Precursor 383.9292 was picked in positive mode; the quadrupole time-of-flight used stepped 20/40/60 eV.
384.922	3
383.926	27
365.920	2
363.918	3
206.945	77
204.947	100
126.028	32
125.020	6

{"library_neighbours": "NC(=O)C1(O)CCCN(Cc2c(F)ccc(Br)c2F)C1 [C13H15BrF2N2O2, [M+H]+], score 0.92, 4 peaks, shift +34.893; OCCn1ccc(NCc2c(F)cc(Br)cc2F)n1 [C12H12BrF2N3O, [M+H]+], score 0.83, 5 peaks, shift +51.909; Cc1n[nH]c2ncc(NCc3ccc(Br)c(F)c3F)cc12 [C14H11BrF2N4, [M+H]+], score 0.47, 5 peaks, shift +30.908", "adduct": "[M+H]+", "neutral_mass": "382.9209", "formula": "C10H8BrF2N3O2S2", "smiles": "NS(=O)(=O)c1cnc(NCc2cc(F)c(F)cc2Br)s1"}
